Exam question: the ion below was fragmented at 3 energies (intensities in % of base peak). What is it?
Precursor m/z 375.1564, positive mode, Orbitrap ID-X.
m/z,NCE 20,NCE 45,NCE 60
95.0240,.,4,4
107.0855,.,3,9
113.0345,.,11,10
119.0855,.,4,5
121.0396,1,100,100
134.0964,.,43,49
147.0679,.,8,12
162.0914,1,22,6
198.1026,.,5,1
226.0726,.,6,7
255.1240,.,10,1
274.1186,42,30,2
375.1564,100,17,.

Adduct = [M+H]+
Fragments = 162.0914 C10H12NO+; 147.0679 C9H9NO+; 134.0964 C9H12N+
Formula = C20H18N6O2
Class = Anilides
Smiles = Cc1ccc(C)c(NC(=O)Cn2cnc(-c3noc(-c4ccncc4)n3)c2)c1
